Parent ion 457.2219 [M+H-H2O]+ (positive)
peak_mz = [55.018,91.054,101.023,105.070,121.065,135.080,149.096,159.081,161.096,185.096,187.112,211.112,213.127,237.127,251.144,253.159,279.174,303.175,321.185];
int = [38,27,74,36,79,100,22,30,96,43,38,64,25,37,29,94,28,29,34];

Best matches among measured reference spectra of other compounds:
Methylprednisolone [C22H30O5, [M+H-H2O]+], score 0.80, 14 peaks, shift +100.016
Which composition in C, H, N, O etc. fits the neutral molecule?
C26H34O8
Annotate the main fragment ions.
253.159 C18H21O+; 211.112 C15H15O+; 187.112 C13H15O+; 185.096 C13H13O+; 161.096 C11H13O+; 135.080 C9H11O+; 121.065 C8H9O+; 101.023 C4H5O3+
Based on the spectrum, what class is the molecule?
Steroids and steroid derivatives / Pregnane steroids
Substructures:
carboxylic acid, ester, ketone, alcohol, steroid-type tetracycle
Connectivity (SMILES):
CC1CC2C(C(O)CC3(C)C2CCC3(O)C(=O)COC(=O)CCC(=O)O)C2(C)C=CC(=O)C=C12
Name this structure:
Methylprednisolone hemisuccinate
Instrument:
Orbitrap ID-X
Energy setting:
merged NCE 20/30/60
